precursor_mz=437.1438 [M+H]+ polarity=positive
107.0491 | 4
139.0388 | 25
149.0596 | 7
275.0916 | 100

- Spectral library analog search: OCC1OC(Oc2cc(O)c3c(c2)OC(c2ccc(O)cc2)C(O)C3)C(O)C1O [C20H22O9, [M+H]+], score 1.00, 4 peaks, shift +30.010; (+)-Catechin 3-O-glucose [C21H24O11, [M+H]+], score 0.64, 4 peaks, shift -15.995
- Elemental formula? C21H24O10
- Proposed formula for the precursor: C21H25O10+
- Key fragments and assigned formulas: 275.0916 C15H15O5+; 149.0596 C9H9O2+; 139.0388 C7H7O3+
- Which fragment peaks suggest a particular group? 107.0491 = hydroxybenzyl
- Class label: Phenylpropanoids and polyketides > Flavonoids > Flavonoid glycosides
- Which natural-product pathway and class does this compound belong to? Shikimates and Phenylpropanoids > Flavonoids
- Molecular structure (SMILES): OCC1OC(Oc2cc(O)c3c(c2)OC(c2ccc(O)cc2)C(O)C3)C(O)C(O)C1O
- MS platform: Orbitrap ID-X
- Collision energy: NCE 15%
